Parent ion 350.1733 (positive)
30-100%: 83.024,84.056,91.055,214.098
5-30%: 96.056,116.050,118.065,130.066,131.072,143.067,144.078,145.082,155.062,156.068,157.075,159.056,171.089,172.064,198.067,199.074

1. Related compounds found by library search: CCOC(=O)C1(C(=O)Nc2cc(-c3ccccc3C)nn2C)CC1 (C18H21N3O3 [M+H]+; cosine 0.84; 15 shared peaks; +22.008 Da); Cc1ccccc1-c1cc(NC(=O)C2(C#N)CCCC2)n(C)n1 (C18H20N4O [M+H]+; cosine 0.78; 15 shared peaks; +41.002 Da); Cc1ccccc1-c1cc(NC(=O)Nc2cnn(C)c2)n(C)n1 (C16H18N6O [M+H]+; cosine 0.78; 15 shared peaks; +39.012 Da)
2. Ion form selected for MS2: [M+H]+
3. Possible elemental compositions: C15H20FN7O2 (-0.7 ppm), C18H19N7O (+2.6 ppm), C13H19F4N7 (+6.3 ppm); 48 CHNOPSFCl formulas within 10 ppm
4. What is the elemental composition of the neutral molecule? C18H19N7O
5. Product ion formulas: 214.098 C12H12N3O+; 199.074 C9H7N6+; 96.056 C4H6N3+; 91.055 C7H7+; 84.056 C3H6N3+
6. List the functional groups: nitrile, urea, benzene ring, pyrazole
7. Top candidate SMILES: Cc1ccccc1-c1cc(NC(=O)Nc2ccn(CCC#N)n2)n(C)n1
8. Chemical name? 1-[1-(2-cyanoethyl)-1H-pyrazol-3-yl]-3-[1-methyl-3-(2-methylphenyl)-1H-pyrazol-5-yl]urea
9. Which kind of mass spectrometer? Bruker timsTOF Pro 2
10. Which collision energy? 60 eV
11. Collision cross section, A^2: 186.8
